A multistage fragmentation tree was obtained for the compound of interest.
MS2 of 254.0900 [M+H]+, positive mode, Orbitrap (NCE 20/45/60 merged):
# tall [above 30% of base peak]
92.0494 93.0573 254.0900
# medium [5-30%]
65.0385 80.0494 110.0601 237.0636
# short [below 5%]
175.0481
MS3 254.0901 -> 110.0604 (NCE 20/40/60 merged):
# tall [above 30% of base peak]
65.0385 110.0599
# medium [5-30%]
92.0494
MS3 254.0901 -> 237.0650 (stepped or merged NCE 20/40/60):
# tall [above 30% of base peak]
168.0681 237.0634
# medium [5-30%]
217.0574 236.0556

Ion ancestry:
C12H11F3N3+ -(H3N)-> C12H8F3N2+
Q: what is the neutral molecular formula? C12H10F3N3. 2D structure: c1cncc(CNc2cc(C(F)(F)F)ccn2)c1. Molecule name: N-[(pyridin-3-yl)methyl]-4-(trifluoromethyl)pyridin-2-amine.
